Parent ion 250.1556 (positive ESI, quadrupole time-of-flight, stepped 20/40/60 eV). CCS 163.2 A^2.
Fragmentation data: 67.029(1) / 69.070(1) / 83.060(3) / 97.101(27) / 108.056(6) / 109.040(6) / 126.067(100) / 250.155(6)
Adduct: [M+H]+
Formula: C13H19N3O2
Smiles: Cc1cc(NC(=O)C2CCCCCC2)nc(=O)[nH]1
